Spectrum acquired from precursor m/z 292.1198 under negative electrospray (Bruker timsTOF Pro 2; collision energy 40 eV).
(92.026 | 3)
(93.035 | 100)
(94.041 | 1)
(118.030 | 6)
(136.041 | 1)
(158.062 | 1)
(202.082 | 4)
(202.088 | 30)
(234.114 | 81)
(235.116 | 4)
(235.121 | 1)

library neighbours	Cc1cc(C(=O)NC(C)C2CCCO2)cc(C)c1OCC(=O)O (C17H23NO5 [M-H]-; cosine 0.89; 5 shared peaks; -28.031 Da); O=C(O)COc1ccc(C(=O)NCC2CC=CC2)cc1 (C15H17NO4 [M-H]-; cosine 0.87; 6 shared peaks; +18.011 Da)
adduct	[M-H]-
formula	C15H19NO5
fragments	234.114 C13H16NO3-, 202.088 C12H12NO2-, 118.030 C7H4NO-, 93.035 C6H5O-, 92.026 C6H4O-
rdbe	7
name	rac-2-(4-{[(1R,2R)-2-methoxycyclopentyl]carbamoyl}phenoxy)acetic acid
smiles	COC1CCCC1NC(=O)c1ccc(OCC(=O)O)cc1
